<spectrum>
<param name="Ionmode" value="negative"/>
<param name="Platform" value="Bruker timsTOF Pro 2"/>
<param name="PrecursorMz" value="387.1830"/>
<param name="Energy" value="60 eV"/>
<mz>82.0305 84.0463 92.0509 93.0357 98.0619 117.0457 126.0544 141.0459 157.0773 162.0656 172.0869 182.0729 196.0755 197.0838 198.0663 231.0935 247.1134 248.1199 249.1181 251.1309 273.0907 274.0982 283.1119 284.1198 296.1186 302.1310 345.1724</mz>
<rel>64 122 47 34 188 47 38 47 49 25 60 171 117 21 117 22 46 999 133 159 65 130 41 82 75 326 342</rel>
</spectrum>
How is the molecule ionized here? [M-H]-
Give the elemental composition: C23H24N4O2
Which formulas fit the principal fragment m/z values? 345.1724 C21H21N4O-, 302.1310 C19H16N3O-, 248.1199 C16H14N3-
Rings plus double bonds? 14
Identify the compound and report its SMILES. C1CC(C(=O)Nc2cc(-c3cccc(C)c3)nn2-c2ccccc2)CN1C(C)=O
